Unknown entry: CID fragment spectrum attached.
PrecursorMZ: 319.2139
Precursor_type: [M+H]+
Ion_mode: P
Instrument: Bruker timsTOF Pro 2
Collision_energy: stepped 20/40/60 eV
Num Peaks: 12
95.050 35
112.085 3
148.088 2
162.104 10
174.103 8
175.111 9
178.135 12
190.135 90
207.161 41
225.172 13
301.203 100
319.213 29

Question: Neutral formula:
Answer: C17H26N4O2
Question: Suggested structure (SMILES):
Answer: CC(C)c1nnc(C2CC(O)C(CNC(=O)C=C3CCC3)C2)[nH]1
